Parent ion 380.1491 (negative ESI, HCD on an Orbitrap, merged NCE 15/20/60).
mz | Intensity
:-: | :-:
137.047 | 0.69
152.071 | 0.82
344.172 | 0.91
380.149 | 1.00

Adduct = [M+Cl]-
Candidate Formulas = C17H31NO2S2 (+0.2 ppm), C14H27ClF3N3O (+0.6 ppm), C17H23N5O3 (-1.1 ppm), C9H25ClFN9O2 (-2.0 ppm); 19 CHNOPSFCl formulas within 5 ppm
Formula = C17H23N5O3
Smiles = CN(C)c1nc(C)c(NC(=O)Nc2cc(OC)cc(OC)c2)c(C)n1
